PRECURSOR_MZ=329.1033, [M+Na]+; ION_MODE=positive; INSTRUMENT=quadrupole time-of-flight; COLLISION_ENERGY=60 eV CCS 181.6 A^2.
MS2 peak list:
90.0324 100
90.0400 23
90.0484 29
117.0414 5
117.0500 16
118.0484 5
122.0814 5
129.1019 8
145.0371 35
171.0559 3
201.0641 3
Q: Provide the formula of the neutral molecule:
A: C16H19ClN2O2
Q: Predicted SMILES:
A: OCCCN(Cc1ncc(-c2ccc(Cl)cc2)o1)C1CC1
